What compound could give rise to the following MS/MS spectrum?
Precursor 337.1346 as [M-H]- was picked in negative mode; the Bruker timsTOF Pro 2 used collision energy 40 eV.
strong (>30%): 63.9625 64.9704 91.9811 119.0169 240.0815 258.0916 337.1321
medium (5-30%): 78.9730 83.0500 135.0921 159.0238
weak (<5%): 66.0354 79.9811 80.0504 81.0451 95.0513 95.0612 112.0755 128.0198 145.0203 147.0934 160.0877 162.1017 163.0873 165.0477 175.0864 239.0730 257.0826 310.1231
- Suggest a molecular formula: C15H22N4O3S
- What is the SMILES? Cn1nccc1C1OCCCC1CNS(=O)(=O)CC1(C#N)CC1
